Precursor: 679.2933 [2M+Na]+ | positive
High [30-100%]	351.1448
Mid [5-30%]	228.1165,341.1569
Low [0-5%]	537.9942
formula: C17H20N4O3
instrument: Bruker timsTOF Pro 2
collision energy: stepped 20/40/60 eV
ccs: 250.1
